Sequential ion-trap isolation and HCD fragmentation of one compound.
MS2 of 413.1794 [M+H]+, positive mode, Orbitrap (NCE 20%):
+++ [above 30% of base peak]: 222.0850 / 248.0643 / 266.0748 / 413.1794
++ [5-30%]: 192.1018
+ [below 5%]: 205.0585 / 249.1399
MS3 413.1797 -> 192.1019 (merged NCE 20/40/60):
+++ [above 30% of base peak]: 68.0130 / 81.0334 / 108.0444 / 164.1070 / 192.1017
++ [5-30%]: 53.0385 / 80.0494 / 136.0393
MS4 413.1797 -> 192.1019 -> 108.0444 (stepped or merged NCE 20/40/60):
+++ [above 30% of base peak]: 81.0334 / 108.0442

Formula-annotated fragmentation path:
C19H24F3N4O3+ -(C8H10F3N3O)-> C11H14NO2+ -(C5H8O)-> C6H6NO+
Question: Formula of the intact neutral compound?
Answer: C19H23F3N4O3
Question: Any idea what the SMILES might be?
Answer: CCCCOc1ccc(NC(=O)N2CCC(c3nnc(C(F)(F)F)o3)CC2)cc1
